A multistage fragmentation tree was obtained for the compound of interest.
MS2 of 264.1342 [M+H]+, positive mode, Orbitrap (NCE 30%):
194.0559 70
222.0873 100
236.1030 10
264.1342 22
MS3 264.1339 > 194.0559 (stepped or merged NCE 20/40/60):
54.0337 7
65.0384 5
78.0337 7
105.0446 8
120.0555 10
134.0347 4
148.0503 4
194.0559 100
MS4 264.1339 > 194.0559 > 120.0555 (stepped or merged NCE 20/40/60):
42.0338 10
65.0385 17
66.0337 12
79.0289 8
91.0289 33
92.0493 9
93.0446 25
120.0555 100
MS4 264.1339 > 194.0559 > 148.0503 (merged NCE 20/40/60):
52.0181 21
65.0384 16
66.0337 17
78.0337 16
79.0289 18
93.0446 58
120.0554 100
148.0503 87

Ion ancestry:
C13H18N3O3+ -(C5H10)-> C8H8N3O3+ -(C2H2O3)-> C6H6N3+
C13H18N3O3+ -(C5H10)-> C8H8N3O3+ -(CH2O2)-> C7H6N3O+
formula	C13H17N3O3
smiles	CCOC(=O)c1cc(=O)[nH]c2c1c(C)nn2C(C)C
